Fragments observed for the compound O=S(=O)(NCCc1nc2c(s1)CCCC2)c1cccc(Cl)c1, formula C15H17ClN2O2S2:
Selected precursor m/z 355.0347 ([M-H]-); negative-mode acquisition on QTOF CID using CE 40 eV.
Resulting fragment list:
30-100%: 152.0544 [C8H10NS-]. 5-30%: 189.9734 [C6H5ClNO2S-], 124.0231 [C6H6NS-]. 0-5%: 174.9633 [C6H4ClO2S-], 126.0131.
CCS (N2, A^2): 183.8
